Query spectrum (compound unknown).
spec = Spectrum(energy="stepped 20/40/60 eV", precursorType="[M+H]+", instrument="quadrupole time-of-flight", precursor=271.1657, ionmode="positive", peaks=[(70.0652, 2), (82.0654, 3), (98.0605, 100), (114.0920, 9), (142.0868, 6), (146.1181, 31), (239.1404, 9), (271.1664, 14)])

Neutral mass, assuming [M+H]+: 271.1657 - 1.0073 = 270.1584 Da.
10 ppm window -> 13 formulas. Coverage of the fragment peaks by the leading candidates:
C13H22N2O4 +1.7 ppm, 100%
C10H23FN2O5 -2.5 ppm, 25%
C7H23N6O3P +5.5 ppm, 26%
C11H19FN6O -7.5 ppm, 72%
Highest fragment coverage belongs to C13H22N2O4, which deviates by +1.7 ppm and has RDBE 4.
Fragment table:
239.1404 C12H19N2O3+, loss of methanol (CH4O)
146.1181 C7H16NO2+, loss of C6H7NO2
142.0868 C7H12NO2+, loss of C6H11NO2
114.0920 C6H12NO+, loss of C7H11NO3
98.0605 C5H8NO+, loss of C8H15NO3
82.0654 C5H8N+, loss of C8H15NO4
ID: COCC1CC(OC)CN1C(=O)C1CCC(=O)N1C  FORMULA: C13H22N2O4
WARNING: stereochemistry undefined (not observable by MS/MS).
